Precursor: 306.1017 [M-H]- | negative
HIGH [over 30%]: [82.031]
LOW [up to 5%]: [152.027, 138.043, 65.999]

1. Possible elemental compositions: C7H20Cl2FN7O (-0.2 ppm), C15H18ClN3O2 (+0.7 ppm), C12H22Cl2F3N (+2.7 ppm); 40 CHNOPSFCl formulas within 10 ppm
2. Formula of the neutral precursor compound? C15H18ClN3O2
3. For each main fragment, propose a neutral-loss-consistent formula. 152.027 C8H7ClN-, 82.031 C4H4NO-, 65.999 C3NO-
4. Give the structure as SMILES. Cc1cc(CNC(=O)C(c2ccc(Cl)cc2)N(C)C)no1
5. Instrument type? Bruker timsTOF Pro 2
6. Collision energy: 40 eV
7. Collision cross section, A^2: 173.6
